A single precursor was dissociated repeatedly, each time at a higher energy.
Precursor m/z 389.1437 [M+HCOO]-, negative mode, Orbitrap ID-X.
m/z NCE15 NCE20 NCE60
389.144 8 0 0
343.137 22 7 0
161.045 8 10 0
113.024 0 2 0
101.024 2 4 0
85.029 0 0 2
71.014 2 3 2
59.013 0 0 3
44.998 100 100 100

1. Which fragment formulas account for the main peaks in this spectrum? 343.137 C16H23O8-, 44.998 CHO2-
2. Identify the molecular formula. C16H24O8
3. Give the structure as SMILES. C(O)C1OC(OC(c2ccc(OC)cc2)C(C)O)C(O)C(O)C1O
